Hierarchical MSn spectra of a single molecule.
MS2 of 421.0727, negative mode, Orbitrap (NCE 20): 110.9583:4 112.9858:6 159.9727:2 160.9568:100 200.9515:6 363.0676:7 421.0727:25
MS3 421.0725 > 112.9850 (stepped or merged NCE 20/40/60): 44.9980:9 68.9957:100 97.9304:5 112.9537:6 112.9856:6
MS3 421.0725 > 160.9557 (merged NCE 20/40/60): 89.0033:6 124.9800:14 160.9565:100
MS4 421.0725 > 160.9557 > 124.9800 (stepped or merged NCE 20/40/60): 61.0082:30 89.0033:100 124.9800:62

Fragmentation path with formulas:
C20H19Cl2N2O4- -(C14H16N2O3)-> C6H3Cl2O- -(ClH)-> C6H2ClO-
adduct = [M-H]-
formula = C20H20Cl2N2O4
smiles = CN1C(=O)C(C)(C)COc2cc(NC(=O)COc3ccc(Cl)cc3Cl)ccc21
